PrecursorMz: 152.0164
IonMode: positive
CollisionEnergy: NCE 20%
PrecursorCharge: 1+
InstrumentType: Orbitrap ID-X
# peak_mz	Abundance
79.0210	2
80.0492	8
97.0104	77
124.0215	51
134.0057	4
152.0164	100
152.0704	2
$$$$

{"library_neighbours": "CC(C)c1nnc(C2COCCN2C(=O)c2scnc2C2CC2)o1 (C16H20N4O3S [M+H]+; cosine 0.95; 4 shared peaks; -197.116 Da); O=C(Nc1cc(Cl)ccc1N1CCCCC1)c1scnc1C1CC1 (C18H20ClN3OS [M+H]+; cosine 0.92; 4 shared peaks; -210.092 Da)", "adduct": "[M+H-H2O]+", "candidate_formulas": "C7H7NO2S (-0.4 ppm), C5HF2N5 (-1.9 ppm)", "formula": "C7H7NO2S", "fragments": "134.0057 C7H4NS+, 124.0215 C6H6NS+", "smiles": "O=C(O)c1ncsc1C1CC1"}
